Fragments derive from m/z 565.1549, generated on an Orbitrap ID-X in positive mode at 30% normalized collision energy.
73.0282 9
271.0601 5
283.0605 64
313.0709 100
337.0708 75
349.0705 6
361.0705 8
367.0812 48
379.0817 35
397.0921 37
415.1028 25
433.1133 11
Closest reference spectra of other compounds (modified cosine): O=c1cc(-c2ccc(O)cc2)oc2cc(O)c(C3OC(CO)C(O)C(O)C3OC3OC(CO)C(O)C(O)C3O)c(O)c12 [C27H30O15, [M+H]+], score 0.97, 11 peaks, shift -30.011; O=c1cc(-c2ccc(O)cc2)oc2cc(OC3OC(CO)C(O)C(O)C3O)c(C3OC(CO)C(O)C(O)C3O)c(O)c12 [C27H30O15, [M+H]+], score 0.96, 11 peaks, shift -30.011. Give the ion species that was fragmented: [M+H]+. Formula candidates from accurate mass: C26H28O14 (-0.5 ppm), C17H28ClF3N8O6S (-3.0 ppm), C21H35Cl2F5O5S (-4.6 ppm), C20H30ClFN8O4S2 (-4.9 ppm), C24H35ClFN2O4PS2 (+4.9 ppm); 391 CHNOPSFCl formulas within 5 ppm. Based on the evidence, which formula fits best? C26H28O14. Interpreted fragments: 337.0708 C19H13O6+, 313.0709 C17H13O6+, 283.0605 C16H11O5+. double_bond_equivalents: 13. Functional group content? phenol; alcohol; glycoside; benzene ring. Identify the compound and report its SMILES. O=c1cc(-c2ccc(O)cc2)oc2cc(O)c(C3OC(CO)C(O)C(O)C3OC3OCC(O)C(O)C3O)c(O)c12. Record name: Isovitexin 2''-O-arabinoside.
